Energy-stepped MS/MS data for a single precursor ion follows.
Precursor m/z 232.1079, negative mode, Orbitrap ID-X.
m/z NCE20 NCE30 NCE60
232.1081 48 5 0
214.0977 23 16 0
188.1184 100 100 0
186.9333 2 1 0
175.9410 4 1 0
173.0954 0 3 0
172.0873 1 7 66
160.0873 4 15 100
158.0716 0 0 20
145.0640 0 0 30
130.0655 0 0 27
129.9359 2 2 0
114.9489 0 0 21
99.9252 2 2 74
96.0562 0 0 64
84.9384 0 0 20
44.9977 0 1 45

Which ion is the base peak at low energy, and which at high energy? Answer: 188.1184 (C11H14N3-) and 160.0873 (C9H10N3-), respectively.
adduct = [M-H]-
formula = C12H15N3O2
smiles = Cc1cc2nc(C)c(CCC(=O)O)c(C)n2n1
